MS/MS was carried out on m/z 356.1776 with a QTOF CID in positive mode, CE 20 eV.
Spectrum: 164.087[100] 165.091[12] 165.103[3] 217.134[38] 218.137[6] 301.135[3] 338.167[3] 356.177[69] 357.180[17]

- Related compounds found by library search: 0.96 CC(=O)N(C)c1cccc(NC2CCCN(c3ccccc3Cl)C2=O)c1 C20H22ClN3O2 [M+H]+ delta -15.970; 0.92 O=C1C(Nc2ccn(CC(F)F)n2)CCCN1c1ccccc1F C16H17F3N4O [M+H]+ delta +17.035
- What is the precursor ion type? [M+H]+
- Give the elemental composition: C20H22FN3O2
- Main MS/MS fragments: 338.167 C20H21FN3O+; 217.134 C13H17N2O+; 164.087 C10H11FN+
- Name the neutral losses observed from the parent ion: H2O (water) to 338.167
- Proposed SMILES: CC(=O)N(C)c1cccc(NC2CCCN(c3ccccc3F)C2=O)c1
- What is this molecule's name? N-(3-{[1-(2-fluorophenyl)-2-oxopiperidin-3-yl]amino}phenyl)-N-methylacetamide
